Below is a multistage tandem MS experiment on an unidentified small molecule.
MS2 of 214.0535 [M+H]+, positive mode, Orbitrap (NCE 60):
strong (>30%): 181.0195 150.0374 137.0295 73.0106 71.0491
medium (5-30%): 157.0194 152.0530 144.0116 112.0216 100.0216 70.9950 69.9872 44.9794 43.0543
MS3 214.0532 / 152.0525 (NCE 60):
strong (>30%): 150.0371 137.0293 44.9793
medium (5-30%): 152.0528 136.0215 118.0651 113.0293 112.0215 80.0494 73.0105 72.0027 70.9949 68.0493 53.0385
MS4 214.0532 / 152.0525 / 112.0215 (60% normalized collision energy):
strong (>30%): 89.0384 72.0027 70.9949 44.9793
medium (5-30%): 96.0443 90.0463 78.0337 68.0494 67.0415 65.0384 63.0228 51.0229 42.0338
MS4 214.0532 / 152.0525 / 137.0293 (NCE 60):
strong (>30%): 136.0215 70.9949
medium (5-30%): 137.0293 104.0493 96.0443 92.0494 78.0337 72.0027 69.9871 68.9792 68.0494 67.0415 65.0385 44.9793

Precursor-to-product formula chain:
C9H12NO3S+, minus CH2O3 gives C8H10NS+, minus C3H4 gives C5H6NS+
C9H12NO3S+, minus CH2O3 gives C8H10NS+, minus CH3 gives C7H7NS+
FORMULA	C9H11NO3S
SMILES	Cc1nc(C2CCCO2)sc1C(=O)O
